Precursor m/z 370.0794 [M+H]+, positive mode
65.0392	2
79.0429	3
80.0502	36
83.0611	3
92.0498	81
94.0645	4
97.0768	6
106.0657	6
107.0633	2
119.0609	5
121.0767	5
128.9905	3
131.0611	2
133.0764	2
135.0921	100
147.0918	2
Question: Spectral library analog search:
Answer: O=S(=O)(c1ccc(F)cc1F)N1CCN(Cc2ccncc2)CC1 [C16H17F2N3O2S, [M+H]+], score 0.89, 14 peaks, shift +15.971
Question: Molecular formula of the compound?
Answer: C16H17ClFN3O2S
Question: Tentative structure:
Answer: O=S(=O)(c1cccc(Cl)c1F)N1CCN(Cc2ccncc2)CC1
Question: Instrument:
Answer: Bruker timsTOF Pro 2
Question: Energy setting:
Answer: 60 eV
Question: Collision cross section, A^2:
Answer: 184.4
